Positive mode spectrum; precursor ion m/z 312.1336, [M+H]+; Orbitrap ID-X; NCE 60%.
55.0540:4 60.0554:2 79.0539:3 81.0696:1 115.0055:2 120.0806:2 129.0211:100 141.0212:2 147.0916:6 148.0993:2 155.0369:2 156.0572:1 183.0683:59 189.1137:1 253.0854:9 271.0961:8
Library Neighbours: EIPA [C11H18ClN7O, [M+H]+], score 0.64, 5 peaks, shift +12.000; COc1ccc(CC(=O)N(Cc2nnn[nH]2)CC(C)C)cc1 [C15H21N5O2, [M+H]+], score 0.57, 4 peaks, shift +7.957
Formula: C12H18ClN7O
Fragments: 253.0854 C11H14ClN4O+; 55.0540 C4H7+
Class: Pyrazines
Name: n,n-hexamethyleneamiloride
Smiles: NC(N)=NC(=O)c1nc(Cl)c(N2CCCCCC2)nc1N
